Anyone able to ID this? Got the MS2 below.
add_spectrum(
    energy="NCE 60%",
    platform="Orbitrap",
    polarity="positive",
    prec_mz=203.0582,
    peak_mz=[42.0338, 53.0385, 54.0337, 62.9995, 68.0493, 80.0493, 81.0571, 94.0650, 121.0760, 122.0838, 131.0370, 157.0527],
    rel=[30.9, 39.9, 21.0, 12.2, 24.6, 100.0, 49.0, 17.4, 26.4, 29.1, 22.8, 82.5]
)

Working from [M+H]+: M = 203.0582 - 1.0073 = 202.0509 Da.
formula_candidates=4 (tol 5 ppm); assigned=C8H11ClN2O2; error=+0.1 ppm; rdbe=4
Breaking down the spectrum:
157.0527 C7H10ClN2+, loss of formic acid (or H2O + CO) (CH2O2)
131.0370 C5H8ClN2+, loss of C3H4O2
122.0838 C7H10N2+, loss of CH2ClO2
121.0760 C7H9N2+, loss of CH3ClO2
80.0493 C5H6N+, loss of C3H6ClNO2
Fragment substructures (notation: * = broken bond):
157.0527 *C(C)n1nc(C)c(Cl)c1C
131.0370 *n1nc(C)c(Cl)c1C
122.0838 *c1c(C)nn(C(*)C)c1C
121.0760 *c1c(C)nn(C(*)C)c1C
It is 2-(4-chloro-3,5-dimethyl-1H-pyrazol-1-yl)propanoic acid, C8H11ClN2O2; SMILES string Cc1nn(C(C)C(=O)O)c(C)c1Cl.
